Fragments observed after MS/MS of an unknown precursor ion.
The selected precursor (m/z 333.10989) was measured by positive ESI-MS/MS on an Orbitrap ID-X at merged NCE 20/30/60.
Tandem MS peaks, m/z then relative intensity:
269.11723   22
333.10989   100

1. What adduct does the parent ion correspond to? [M+Na]+
2. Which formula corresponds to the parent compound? C19H18O4
3. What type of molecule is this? Benzene and substituted derivatives / Butyrophenones
4. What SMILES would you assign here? COc1c(C(=O)CC(OC)c2ccccc2)ccc2occc12
5. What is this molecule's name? Ovalitenin B
6. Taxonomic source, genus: Pongamia
